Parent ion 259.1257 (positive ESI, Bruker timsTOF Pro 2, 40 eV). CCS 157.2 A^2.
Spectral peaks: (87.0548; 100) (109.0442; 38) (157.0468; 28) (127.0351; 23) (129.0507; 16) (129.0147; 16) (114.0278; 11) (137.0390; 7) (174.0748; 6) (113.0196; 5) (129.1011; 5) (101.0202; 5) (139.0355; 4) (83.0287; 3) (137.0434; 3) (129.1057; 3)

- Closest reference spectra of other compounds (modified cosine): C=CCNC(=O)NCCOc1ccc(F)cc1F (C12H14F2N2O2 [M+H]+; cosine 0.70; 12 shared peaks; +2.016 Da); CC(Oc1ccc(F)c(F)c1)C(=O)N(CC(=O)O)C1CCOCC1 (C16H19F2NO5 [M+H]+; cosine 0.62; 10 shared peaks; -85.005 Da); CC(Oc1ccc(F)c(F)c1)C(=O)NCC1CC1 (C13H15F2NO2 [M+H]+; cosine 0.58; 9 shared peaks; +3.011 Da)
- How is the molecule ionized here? [M+H]+
- Which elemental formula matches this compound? C12H16F2N2O2
- Which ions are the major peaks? 157.0468 C8H7F2O+, 129.0507 C7H7F2+, 129.0147 C6H3F2O+, 127.0351 C7H5F2+, 114.0278 C6H4F2+, 113.0196 C6H3F2+, 109.0442 C7H6F+, 87.0548 C3H7N2O+
- For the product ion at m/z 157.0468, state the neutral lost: C4H10N2O
- Is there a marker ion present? 109.0442 = fluorobenzyl
- Elucidated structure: CC(C)NC(=O)NCCOc1ccc(F)cc1F
